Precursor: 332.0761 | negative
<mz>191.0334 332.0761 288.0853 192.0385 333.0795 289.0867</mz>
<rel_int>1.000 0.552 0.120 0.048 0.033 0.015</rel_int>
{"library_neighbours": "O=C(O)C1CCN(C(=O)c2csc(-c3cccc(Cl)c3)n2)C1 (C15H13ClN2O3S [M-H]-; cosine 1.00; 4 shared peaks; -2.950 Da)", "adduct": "[M-H]-", "formula": "C17H16FNO3S", "rdbe": "10", "smiles": "Cc1cc(C(=O)N2CCC(C(=O)O)C2)sc1-c1ccc(F)cc1", "instrument": "Bruker timsTOF Pro 2", "collision_energy": "20 eV", "ccs": "193.6"}
